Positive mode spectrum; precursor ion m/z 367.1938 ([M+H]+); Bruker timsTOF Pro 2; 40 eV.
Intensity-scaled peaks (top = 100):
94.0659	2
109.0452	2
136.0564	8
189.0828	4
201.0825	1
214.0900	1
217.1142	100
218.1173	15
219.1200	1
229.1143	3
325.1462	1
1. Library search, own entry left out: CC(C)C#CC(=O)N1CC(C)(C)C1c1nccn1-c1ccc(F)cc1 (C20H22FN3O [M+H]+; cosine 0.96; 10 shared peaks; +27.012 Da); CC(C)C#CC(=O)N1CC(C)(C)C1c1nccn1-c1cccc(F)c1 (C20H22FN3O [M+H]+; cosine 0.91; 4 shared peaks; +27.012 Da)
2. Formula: C21H23FN4O
3. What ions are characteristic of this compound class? 109.0452 = fluorobenzyl
4. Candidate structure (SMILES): CC1CC(C#N)(C(=O)N2CC(C)(C)C2c2nccn2-c2ccc(F)cc2)C1
